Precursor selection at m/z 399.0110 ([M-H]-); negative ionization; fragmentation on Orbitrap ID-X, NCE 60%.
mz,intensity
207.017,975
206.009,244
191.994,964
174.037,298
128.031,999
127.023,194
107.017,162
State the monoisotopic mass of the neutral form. 400.0185. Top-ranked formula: C16H14F2N2O2S3. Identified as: N-(2,4-difluorophenyl)-5-(2-ethyl-1,3-thiazol-4-yl)-2-methylthiophene-3-sulfonamide. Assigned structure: Fc1cc(F)ccc1NS(=O)(=O)c1cc(-c2csc(CC)n2)sc1C.
